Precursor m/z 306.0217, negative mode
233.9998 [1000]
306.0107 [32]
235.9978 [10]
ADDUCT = [M-H]-
FORMULA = C11H14ClNO5S
PRECURSOR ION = C11H13ClNO5S-
SMILES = COc1ccc(Cl)cc1S(=O)(=O)N(C)CCC(=O)O
INSTRUMENT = Bruker timsTOF Pro 2
COLLISION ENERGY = 20 eV
CCS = 170.3
